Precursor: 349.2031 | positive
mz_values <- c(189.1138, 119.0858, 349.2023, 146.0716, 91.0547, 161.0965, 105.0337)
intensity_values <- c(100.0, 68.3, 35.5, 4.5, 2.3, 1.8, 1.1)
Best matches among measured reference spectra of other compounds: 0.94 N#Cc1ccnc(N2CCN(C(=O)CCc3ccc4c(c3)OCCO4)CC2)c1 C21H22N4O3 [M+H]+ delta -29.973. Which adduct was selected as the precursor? [M+H]+. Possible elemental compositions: C21H24N4O (+2.3 ppm), C13H28F4N4S (-3.6 ppm), C15H26F2N4O3 (-4.2 ppm), C20H28O5 (+6.2 ppm), C15H28F4O4 (+9.9 ppm); 33 CHNOPSFCl formulas within 10 ppm. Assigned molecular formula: C21H24N4O. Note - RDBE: 12. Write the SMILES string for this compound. C1CN(C(=O)CC(C)(C)c2ccccc2)CCN1c1cc(C#N)ccn1. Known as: 2-[4-(3-methyl-3-phenylbutanoyl)piperazin-1-yl]pyridine-4-carbonitrile. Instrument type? Bruker timsTOF Pro 2. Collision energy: 20 eV. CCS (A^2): 191.4.
